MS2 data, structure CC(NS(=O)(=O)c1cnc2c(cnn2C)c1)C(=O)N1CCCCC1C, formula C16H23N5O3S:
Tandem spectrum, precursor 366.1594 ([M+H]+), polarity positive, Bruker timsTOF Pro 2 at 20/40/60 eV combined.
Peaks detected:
100.112 / 40% <C6H14N+>; 132.056 / 100% <C7H6N3+>; 160.062 / 13%; 196.018 / 53%; 233.096 / 14% <C9H17N2O3S+>; 239.060 / 27% <C9H11N4O2S+>; 366.160 / 60% <C16H24N5O3S+>
Ion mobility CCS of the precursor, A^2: 186.9
